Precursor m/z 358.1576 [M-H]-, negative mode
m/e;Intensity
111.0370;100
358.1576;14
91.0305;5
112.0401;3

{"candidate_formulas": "C13H30ClN3O4S (+0.9 ppm), C19H22FN3O3 (+1.0 ppm), C16H27Cl2N5 (+1.5 ppm), C11H26FN5O5S (+2.8 ppm); 65 CHNOPSFCl formulas within 10 ppm", "formula": "C19H22FN3O3", "fragments": "111.0370 C5H4FN2-, 91.0305 C5H3N2-", "smiles": "COc1ccc(CNC(=O)Nc2ccncc2F)c(OC2CCCC2)c1", "instrument": "Bruker timsTOF Pro 2", "collision_energy": "20/40/60 eV combined", "ccs": "189.9"}
